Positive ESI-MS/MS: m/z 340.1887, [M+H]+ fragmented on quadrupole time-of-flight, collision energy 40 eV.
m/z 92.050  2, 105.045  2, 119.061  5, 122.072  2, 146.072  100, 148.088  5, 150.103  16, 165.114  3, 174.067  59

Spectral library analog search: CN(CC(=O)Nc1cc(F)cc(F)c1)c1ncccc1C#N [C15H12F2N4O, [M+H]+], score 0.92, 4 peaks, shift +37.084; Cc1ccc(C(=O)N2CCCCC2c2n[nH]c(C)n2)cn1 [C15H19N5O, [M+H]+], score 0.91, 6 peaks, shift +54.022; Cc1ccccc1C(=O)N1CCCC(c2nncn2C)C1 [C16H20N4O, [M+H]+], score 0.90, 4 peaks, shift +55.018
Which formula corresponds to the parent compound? C17H21N7O
What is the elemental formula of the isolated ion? C17H22N7O+
Propose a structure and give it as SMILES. Cc1cc(C(=O)N2CCCCC2c2n[nH]c(C)n2)c2cnn(C)c2n1
